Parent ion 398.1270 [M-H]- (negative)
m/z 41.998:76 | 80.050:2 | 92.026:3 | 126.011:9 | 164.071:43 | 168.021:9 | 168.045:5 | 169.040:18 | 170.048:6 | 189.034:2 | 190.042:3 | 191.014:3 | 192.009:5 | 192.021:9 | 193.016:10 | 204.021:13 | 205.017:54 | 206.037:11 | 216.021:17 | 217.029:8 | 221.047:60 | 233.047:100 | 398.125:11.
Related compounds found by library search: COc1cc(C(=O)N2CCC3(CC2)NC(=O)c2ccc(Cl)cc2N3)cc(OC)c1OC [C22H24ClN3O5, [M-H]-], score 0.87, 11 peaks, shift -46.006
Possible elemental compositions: C10H20F2N9O4P (-0.3 ppm), C21H22ClN3O3 (-1.7 ppm), C11H25N7O5S2 (-4.0 ppm); 66 CHNOPSFCl formulas within 5 ppm
Molecular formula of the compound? C21H22ClN3O3
Parent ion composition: C21H21ClN3O3-
Which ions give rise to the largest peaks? 206.037 C11H9ClNO-; 205.017 C10H6ClN2O-; 204.021 C11H7ClNO-; 169.040 C10H5N2O-; 41.998 CNO-
Name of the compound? 8'-CHLORO-1-(4-ETHOXYBENZOYL)-3',4'-DIHYDRO-1'H-SPIRO[PIPERIDINE-4,2'-QUINAZOLIN]-4'-ONE
Proposed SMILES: CCOc1ccc(C(=O)N2CCC3(CC2)NC(=O)c2cccc(Cl)c2N3)cc1
Instrument: Orbitrap ID-X, MSn scans merged into one pseudo-MS2
Collision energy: merged NCE 20/30/40/60
